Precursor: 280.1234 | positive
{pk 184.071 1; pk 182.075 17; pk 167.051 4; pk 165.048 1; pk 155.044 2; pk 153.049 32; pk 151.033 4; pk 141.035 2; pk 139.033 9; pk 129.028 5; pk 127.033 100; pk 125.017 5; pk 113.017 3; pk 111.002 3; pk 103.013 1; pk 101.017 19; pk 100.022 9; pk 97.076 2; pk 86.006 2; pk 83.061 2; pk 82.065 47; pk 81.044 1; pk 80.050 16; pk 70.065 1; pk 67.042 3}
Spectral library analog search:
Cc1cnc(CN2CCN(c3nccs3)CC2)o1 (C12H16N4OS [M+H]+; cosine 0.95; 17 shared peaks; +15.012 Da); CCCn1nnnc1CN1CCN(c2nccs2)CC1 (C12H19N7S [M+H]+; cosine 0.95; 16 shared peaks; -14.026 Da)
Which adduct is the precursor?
[M+H]+
Formula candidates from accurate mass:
C13H23Cl2NO (+1.6 ppm), C12H23ClNO2P (+2.3 ppm), C12H17N5OS (+2.7 ppm), C11H19ClFN3O2 (+4.1 ppm); 21 CHNOPSFCl formulas within 10 ppm
MolecularFormula:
C12H17N5OS
Proposed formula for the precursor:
C12H18N5OS+
Best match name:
1-[(3-ethyl-1,2,4-oxadiazol-5-yl)methyl]-4-(1,3-thiazol-2-yl)piperazine
Identify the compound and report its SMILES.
CCc1noc(CN2CCN(c3nccs3)CC2)n1
Instrument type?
Bruker timsTOF Pro 2
Collision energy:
40 eV
Collision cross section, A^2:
167.3
